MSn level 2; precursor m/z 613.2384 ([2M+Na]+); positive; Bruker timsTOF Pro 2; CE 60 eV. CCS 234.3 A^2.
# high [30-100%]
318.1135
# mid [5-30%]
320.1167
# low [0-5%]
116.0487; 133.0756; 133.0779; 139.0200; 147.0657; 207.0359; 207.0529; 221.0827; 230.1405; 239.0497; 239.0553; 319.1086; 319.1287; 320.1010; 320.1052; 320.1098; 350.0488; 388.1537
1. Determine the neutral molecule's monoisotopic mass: 295.1242
2. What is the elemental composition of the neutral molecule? C15H21NO3S
3. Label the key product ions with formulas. 318.1135 C15H21NNaO3S+
4. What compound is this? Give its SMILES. CCc1ccsc1C(=O)N1CCCC(CCC(=O)O)C1
